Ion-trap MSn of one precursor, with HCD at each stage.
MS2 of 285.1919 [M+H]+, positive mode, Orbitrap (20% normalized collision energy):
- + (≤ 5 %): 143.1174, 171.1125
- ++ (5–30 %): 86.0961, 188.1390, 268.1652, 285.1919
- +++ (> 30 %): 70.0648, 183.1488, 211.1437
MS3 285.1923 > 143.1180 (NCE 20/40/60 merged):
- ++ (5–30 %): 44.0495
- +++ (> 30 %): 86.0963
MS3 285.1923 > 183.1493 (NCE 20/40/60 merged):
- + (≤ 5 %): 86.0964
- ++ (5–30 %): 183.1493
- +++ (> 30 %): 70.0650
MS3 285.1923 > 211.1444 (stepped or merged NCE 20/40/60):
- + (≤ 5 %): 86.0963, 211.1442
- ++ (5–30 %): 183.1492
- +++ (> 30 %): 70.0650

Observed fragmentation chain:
C13H25N4O3+ -(C6H10N2O2)-> C7H15N2O+
C13H25N4O3+ -(C3H6N2O2)-> C10H19N2O+
C13H25N4O3+ -(C2H6N2O)-> C11H19N2O2+
- Best-fit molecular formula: C13H24N4O3
- Suggested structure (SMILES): CC(C)CC(NC(=O)C1CCCN1)C(=O)NCC(N)=O
- Exam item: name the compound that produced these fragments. Melanostatin
